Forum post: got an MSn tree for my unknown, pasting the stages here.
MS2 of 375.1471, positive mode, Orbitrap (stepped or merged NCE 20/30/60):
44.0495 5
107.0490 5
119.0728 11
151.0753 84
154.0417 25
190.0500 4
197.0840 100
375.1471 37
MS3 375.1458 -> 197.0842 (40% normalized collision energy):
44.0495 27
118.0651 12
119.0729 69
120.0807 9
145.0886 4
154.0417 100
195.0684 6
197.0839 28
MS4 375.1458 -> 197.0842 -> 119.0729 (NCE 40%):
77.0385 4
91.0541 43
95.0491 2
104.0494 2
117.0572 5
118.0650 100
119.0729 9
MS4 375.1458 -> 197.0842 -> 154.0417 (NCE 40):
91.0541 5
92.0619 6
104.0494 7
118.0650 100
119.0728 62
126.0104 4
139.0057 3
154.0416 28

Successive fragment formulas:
C20H24ClN2O3+ -(C10H10O3)-> C10H14ClN2+ -(C2H5ClN)-> C8H9N+
C20H24ClN2O3+ -(C10H10O3)-> C10H14ClN2+ -(C2H5N)-> C8H9ClN+
Which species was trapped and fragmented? [M+H]+
Which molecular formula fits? C20H23ClN2O3
Propose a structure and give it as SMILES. COc1ccc(CC(=O)N2CCN(c3ccc(Cl)cc3)CC2)cc1OC
